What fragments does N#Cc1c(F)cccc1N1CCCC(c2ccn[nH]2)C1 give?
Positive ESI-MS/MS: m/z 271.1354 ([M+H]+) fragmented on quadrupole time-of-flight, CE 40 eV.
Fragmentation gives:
149.052 | 1000 "C8H6FN2+"
81.046 | 826 "C4H5N2+"
189.083 | 589 "C11H10FN2+"
172.057 | 440 "C11H7FN+"
186.072 | 419 "C12H9FN+"
119.061 | 385 "C7H7N2+"
135.093 | 309 "C8H11N2+"
162.071 | 279 "C10H9FN+"
124.056 | 205 "C7H7FN+"
92.050 | 195 "C6H6N+"
148.056 | 167 "C9H7FN+"
122.041 | 166 "C7H5FN+"
147.037 | 164 "C8H4FN2+"
107.061 | 156 "C6H7N2+"
109.046 | 141 "C7H6F+"
185.064 | 132 "C12H8FN+"
Ion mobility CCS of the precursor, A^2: 156.1
